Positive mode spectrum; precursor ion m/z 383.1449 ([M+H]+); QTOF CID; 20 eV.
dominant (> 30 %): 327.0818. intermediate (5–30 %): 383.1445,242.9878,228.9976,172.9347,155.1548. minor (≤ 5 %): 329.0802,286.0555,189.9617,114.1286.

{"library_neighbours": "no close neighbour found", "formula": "C17H27BrN4O", "smiles": "CCC(CC)CN(CCC#N)C(=O)c1nn(C(C)(C)C)cc1Br"}
